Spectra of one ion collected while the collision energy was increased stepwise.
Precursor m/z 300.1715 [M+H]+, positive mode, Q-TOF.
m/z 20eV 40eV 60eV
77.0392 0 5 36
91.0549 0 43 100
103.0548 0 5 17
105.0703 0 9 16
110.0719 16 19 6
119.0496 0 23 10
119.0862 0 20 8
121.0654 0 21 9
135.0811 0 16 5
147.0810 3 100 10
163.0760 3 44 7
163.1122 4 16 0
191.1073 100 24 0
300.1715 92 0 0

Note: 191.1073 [C12H15O2+] is the top peak at low CE, replaced by 91.0549 [C7H7+] once the energy is high.
1. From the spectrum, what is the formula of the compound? C17H21N3O2
2. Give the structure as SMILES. CCOc1cc2c(cc1CNc1ccnc(C)n1)OC(C)C2
